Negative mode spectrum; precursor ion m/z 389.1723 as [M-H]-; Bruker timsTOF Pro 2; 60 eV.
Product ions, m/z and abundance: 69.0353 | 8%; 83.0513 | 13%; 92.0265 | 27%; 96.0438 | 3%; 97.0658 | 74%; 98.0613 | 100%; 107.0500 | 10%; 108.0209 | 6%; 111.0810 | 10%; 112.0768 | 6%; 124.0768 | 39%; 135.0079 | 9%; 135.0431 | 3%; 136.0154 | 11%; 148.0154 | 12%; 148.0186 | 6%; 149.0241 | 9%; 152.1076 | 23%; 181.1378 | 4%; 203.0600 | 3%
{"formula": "C20H26N2O6", "smiles": "COc1ccc(C(=O)N2CCC(NC(=O)C3(C(=O)O)CCC3)CC2)c(OC)c1"}
